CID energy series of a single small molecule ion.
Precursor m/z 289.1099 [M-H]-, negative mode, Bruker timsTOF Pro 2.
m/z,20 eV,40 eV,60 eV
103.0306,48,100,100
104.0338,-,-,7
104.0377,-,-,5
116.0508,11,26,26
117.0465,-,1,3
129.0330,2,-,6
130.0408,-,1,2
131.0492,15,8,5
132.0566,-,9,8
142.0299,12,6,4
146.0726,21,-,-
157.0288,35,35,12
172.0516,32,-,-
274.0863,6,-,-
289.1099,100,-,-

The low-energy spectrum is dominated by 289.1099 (C17H13N4O-), the high-energy spectrum by 103.0306 (C6H3N2-).
1. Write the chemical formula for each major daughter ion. 172.0516 C9H6N3O-, 157.0288 C8H3N3O-, 146.0726 C8H8N3-, 142.0299 C9H4NO-, 116.0508 C8H6N-, 103.0306 C6H3N2-
2. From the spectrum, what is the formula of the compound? C17H14N4O
3. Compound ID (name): 2-[(6-cyanopyridin-3-yl)(methyl)amino]-N-(3-ethynylphenyl)acetamide
4. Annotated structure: C#Cc1cccc(NC(=O)CN(C)c2ccc(C#N)nc2)c1
